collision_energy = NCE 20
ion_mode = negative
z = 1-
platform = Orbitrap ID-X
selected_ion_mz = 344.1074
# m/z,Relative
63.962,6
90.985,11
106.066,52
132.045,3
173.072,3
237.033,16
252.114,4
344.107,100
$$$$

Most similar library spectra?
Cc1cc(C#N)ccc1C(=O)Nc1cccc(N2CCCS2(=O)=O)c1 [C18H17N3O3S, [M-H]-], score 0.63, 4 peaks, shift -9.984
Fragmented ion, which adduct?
[M-H]-
Neutral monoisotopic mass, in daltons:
345.1147
Anyone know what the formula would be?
C17H19N3O3S
For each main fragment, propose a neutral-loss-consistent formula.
252.114 C15H14N3O-; 237.033 C10H9N2O3S-; 106.066 C7H8N-; 90.985 C2H3O2S-; 63.962 O2S-
Connectivity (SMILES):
n1cc(CC(=O)Nc2cccc(N3CCCS3(=O)=O)c2)ccc1C
